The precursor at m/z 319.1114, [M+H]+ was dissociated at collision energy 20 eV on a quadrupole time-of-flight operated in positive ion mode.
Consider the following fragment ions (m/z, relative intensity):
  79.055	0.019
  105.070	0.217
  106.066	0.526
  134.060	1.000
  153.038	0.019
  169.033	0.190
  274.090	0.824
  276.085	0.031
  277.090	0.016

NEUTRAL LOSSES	CH3NO (formamide (or NH3 + CO)) to 274.090
FORMULA	C16H18N2O3S
SMILES	Cc1ccc(C)c(S(=O)(=O)NC(C(N)=O)c2ccccc2)c1
